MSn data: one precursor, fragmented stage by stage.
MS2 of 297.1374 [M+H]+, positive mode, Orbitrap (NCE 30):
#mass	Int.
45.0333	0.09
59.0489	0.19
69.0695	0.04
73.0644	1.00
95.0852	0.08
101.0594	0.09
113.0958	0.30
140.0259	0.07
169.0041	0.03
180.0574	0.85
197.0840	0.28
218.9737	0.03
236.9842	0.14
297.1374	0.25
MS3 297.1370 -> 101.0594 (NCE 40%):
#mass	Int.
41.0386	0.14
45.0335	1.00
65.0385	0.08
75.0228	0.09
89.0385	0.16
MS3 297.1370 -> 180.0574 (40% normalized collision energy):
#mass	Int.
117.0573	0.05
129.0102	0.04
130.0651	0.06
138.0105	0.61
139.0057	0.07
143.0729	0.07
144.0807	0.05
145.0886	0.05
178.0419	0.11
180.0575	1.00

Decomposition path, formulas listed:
C15H22ClN2O2+ -(C10H13ClN2)-> C5H9O2+
C15H22ClN2O2+ -(C5H11NO2)-> C10H11ClN+
{"formula": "C15H21ClN2O2", "smiles": "COCC(C)C(=O)NC1CCN(c2ccc(Cl)cc2)C1"}
